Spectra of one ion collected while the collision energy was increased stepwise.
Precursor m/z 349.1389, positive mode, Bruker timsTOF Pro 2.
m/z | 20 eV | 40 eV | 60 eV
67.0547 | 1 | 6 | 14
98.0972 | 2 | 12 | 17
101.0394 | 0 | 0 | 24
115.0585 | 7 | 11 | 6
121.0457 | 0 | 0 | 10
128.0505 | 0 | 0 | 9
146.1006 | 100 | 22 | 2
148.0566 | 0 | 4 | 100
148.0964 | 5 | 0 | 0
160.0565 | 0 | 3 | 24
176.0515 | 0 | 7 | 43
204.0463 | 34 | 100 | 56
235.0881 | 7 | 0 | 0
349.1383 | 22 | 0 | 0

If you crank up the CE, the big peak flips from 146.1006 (C7H16NS+) to 148.0566 (C9H7FN+).
Anyone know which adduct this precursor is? [M+H]+. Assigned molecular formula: C18H21FN2O2S. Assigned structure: CSC1CCCC1N(C)C(=O)c1c[nH]c2c(C)cc(F)cc2c1=O.
